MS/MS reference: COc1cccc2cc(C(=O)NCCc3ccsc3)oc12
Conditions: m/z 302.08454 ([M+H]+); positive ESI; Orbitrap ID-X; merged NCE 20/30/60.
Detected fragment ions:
INTERMEDIATE (5-30%):
44.97927	62.01829	67.05402	89.03840	95.04896	117.03336	119.04902	302.08458
DOMINANT (30-100%):
111.02615	175.03901	192.06543
